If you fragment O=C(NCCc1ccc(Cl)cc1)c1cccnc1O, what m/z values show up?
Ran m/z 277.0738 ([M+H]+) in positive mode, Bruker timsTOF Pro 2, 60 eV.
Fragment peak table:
{"peaks": [[94.029,999],[103.054,609],[122.024,513],[77.038,449],[66.034,207],[67.018,82],[139.031,61],[102.046,44],[78.046,39]]}
CCS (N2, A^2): 162.4
